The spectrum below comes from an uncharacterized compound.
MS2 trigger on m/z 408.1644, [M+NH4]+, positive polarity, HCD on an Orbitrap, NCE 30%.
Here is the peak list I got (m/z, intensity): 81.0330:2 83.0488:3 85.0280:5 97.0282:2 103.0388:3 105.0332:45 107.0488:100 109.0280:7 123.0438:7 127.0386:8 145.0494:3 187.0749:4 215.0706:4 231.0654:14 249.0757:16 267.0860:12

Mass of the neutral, [M+NH4]+ basis: 408.1644 - 18.0338 = 390.1306 Da
Formula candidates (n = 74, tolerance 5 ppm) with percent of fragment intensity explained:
C14H23FN6O2S2 -0.6 ppm, 92%
C17H14N10O2 +1.2 ppm, 93%
C14H15FN10O3 -1.8 ppm, 93%
C20H22O8 -2.3 ppm, 100%
In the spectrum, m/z 127.0386 is attributed to C6H7O3+ from C20H22O8, which C17H14N10O2 cannot reproduce.
C20H22O8 explains the most fragment signal, so it is taken as the formula (-2.3 ppm, 10 rings plus double bonds).
Peak-by-peak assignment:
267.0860 C13H15O6+, loss of C7H11NO2
249.0757 C13H13O5+, loss of C7H13NO3
231.0654 C13H11O4+, loss of C7H15NO4
127.0386 C6H7O3+, loss of C14H19NO5
123.0438 C7H7O2+, loss of C13H19NO6
107.0488 C7H7O+, loss of C13H19NO7
105.0332 C7H5O+, loss of C13H21NO7; benzoyl
Substructures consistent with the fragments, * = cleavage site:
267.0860 *C1OC(COC(=O)c2ccccc2)C(O)C(O)C1O
123.0438 *Oc1ccccc1CO
107.0488 *c1ccccc1CO
105.0332 *C(=O)c1ccccc1
Answer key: Populin (C20H22O8); SMILES O=C(OCC1OC(Oc2ccccc2CO)C(O)C(O)C1O)c1ccccc1
Assign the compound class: Carbohydrates and carbohydrate conjugates
